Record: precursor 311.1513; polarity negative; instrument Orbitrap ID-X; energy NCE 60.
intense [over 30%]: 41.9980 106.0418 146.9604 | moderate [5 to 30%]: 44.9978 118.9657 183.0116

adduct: [M-H]-
formula: C17H20N4O2
fragments: 41.9980 CNO-
smiles: CCOc1ccc(CC(=O)NC2CN(c3cnccn3)C2)cc1
name: 2-(4-ethoxyphenyl)-N-[1-(pyrazin-2-yl)azetidin-3-yl]acetamide
